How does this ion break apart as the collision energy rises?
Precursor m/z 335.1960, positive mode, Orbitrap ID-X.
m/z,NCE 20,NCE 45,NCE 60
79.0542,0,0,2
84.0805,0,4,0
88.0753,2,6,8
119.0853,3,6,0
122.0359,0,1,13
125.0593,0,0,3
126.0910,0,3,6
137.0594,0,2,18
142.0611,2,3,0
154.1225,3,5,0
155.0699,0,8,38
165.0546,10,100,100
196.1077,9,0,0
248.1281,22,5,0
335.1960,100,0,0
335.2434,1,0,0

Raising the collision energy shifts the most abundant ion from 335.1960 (C18H27N2O4+) to 165.0546 (C9H9O3+).
Fragmented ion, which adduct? [M+H]+. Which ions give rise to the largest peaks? 248.1281 C14H18NO3+; 165.0546 C9H9O3+; 137.0594 C8H9O2+; 122.0359 C7H6O2+. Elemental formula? C18H26N2O4. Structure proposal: COc1cc(OC)cc(C(=O)NCC2(N3CCOCC3)CCC2)c1.
